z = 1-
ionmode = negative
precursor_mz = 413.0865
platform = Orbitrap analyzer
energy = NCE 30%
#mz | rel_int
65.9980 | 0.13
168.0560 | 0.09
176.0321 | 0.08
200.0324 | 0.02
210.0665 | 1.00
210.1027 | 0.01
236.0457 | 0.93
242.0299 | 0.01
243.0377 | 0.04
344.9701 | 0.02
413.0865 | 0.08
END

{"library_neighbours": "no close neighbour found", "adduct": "[M-H]-", "formula": "C20H13F3N4O3", "fragments": "236.0457 C13H6N3O2-, 210.0665 C12H8N3O-, 168.0560 C10H6N3-, 65.9980 C3NO-", "smiles": "O=C(Cc1nnc(-c2ccc3ncccc3c2)o1)Nc1ccc(OC(F)(F)F)cc1"}
